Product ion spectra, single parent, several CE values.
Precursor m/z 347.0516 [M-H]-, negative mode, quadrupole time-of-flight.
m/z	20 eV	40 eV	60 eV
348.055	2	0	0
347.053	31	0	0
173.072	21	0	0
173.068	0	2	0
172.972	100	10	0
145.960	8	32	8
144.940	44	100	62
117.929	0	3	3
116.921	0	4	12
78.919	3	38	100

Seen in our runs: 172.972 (C5H6BrN2-) tops the low-energy scan, 78.919 (Br-) tops the high-energy scan.
Which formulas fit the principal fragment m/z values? 173.072 C10H9N2O-; 172.972 C5H6BrN2-; 144.940 C3H2BrN2-; 78.919 Br-. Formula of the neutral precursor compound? C15H17BrN4O. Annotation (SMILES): CCn1ncc(Br)c1C(=O)NC(c1cccnc1)C1CC1.
